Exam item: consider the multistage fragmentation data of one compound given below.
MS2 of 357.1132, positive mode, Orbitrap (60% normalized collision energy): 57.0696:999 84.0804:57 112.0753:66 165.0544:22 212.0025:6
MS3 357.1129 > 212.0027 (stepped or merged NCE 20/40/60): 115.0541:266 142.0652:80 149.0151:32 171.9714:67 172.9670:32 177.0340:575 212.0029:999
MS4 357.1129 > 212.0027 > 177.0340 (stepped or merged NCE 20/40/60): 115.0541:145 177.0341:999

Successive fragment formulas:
C17H23Cl2N2O2+ -(C7H15NO2)-> C10H8Cl2N+ -(Cl)-> C10H8ClN+
1. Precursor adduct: [M+H]+
2. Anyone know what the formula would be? C17H22Cl2N2O2
3. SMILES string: CC(C)(C)C(=O)N1CCC(C(=O)Nc2ccc(Cl)c(Cl)c2)CC1
